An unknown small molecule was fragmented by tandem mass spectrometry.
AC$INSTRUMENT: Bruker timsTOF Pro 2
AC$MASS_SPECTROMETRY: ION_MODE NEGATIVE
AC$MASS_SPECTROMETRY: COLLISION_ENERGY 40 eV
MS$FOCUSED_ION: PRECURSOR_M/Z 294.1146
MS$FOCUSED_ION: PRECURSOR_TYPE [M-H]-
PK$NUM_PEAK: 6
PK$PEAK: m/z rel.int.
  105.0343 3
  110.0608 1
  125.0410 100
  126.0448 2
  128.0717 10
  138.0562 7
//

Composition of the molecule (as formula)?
C15H18FNO4
Structure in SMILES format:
Cc1ccc(F)c(OCC(=O)NC2(C(=O)O)CCCC2)c1
